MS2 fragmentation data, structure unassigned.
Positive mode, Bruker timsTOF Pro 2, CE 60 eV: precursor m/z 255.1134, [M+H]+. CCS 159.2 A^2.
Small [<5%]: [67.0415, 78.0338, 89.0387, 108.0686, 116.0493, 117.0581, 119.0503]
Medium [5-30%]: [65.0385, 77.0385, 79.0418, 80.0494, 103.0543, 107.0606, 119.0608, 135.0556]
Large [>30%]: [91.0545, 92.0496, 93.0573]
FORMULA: C15H14N2O2
SMILES: O=C(NCc1cccnc1)C1Cc2ccccc2O1
NAME: N-[(pyridin-3-yl)methyl]-2,3-dihydro-1-benzofuran-2-carboxamide
